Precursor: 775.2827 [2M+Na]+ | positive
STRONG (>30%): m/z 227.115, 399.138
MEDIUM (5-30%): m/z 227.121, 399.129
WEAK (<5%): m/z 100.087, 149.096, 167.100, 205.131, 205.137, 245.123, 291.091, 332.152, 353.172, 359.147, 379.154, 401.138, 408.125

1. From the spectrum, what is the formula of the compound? C19H24N2O4S
2. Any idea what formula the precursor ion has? C38H48N4NaO8S2+
3. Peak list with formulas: 227.115 C12H16N2NaO+
4. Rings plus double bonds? 9
5. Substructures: carboxylic acid, amide, thioether, benzene ring
6. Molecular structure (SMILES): O=C(CC1(C(=O)O)CCSC1)Nc1ccc(C(=O)NC2CCCC2)cc1
7. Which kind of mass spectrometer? Bruker timsTOF Pro 2
8. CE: 60 eV
9. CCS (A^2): 286.0
